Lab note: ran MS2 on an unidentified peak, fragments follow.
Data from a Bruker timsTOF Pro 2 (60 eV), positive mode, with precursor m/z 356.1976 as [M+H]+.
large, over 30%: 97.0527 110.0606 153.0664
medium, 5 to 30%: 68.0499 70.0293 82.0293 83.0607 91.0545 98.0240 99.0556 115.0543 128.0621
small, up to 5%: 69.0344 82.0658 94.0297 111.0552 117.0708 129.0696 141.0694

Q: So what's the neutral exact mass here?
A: 355.1896
Q: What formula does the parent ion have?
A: C20H26N3O3+
Q: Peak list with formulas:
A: 153.0664 C7H9N2O2+, 110.0606 C6H8NO+, 99.0556 C4H7N2O+, 97.0527 C5H7NO+, 91.0545 C7H7+, 83.0607 C4H7N2+, 82.0293 C4H4NO+, 70.0293 C3H4NO+
Q: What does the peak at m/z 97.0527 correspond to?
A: C5H7NO+
Q: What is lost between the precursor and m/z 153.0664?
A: C13H17NO
Q: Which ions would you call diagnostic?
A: 91.0545 = benzyl/tropylium
Q: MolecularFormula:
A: C20H25N3O3
Q: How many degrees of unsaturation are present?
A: 10
Q: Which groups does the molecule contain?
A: urea, benzene ring
Q: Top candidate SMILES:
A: Cc1cc(CCNC(=O)N2CC3(CCOCC3)C2c2ccccc2)on1
